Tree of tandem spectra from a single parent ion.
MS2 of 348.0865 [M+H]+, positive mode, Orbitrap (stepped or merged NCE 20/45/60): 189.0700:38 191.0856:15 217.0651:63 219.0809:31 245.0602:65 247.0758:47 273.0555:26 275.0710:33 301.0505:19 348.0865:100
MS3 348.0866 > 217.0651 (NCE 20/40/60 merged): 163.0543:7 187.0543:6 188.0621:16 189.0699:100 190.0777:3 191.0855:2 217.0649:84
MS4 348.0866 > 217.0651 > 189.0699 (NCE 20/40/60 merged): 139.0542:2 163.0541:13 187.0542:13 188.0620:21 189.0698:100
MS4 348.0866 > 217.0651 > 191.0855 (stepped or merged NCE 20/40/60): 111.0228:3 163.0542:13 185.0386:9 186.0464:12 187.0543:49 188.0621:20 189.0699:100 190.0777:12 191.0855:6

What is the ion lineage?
C20H14NO5+ -(C4H5NO4)-> C16H9O+ -(CO)-> C15H9+
- Molecular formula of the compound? C20H13NO5
- Substance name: Helioxanthin derivative 5-4-2
- Best-matching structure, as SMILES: O=C1NCc2c1cc1ccc3c(c1c2-c1ccc2c(c1)OCO2)OCO3
